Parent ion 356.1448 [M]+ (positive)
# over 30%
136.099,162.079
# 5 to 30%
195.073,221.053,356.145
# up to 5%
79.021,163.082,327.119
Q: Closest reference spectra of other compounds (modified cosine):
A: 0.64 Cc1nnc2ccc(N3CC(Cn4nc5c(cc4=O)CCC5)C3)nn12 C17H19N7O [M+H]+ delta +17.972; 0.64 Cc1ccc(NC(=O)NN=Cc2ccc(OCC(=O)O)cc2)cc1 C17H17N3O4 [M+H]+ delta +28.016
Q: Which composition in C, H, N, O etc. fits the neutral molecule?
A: C19H18F2N4O
Q: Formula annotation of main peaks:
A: 195.073 C10H9F2N2+; 162.079 C9H10N2O+; 136.099 C8H12N2+
Q: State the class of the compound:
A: Organoheterocyclic compounds > Quinolines and derivatives > Haloquinolines
Q: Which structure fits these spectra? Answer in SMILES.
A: Cc1cc(NC(=O)Nc2ccc(N(C)C)cc2)c2cc(F)cc(F)c2n1
Q: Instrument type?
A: Orbitrap ID-X
Q: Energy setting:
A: NCE 20%
